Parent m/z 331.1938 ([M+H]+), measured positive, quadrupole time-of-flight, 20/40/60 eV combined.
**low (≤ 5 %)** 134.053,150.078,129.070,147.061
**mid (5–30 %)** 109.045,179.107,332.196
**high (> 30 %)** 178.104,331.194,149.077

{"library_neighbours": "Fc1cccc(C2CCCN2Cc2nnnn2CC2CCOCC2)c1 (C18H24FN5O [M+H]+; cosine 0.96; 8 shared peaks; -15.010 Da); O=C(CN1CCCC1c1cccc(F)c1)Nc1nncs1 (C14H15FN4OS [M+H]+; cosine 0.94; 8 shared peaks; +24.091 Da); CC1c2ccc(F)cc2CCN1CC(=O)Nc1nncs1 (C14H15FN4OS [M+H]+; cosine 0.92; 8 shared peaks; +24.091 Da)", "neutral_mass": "330.1856", "candidate_formulas": "C18H23FN4O (+2.8 ppm), C11H20F2N10 (+7.5 ppm), C13H26N6O2S (+8.3 ppm); 28 CHNOPSFCl formulas within 10 ppm", "formula": "C18H23FN4O", "smiles": "Cc1nn(C)c(C)c1NC(=O)CN1CCC(c2cccc(F)c2)C1"}
